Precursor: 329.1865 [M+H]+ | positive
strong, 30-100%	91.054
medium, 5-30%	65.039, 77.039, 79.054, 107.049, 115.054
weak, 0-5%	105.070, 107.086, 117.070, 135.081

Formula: C19H24N2O3
Precursor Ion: C19H25N2O3+
Fragments: 107.049 C7H7O+; 91.054 C7H7+; 79.054 C6H7+; 77.039 C6H5+; 65.039 C5H5+
Smiles: CCOc1ccccc1CN(C)CC(=O)Nc1ccc(OC)cc1
Instrument: Bruker timsTOF Pro 2
Collision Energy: 60 eV
Ccs: 178.6
